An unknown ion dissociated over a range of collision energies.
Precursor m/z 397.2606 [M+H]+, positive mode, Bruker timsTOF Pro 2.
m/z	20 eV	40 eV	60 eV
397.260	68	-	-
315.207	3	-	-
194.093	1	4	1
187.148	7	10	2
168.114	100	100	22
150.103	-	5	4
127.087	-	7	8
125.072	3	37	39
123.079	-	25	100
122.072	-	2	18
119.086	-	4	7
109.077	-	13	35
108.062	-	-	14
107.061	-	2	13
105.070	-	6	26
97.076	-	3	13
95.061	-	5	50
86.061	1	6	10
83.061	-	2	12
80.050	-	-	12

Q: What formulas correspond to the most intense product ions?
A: 187.148 C14H19+; 168.114 C8H14N3O+; 125.072 C6H9N2O+; 122.072 C6H8N3+; 109.077 C6H9N2+; 107.061 C6H7N2+; 105.070 C8H9+; 97.076 C5H9N2+
Q: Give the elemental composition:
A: C23H32N4O2
Q: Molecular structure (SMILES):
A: Cn1cc(C2CN(C(=O)NCCc3ccc(C4CCCCC4)cc3)CCO2)cn1
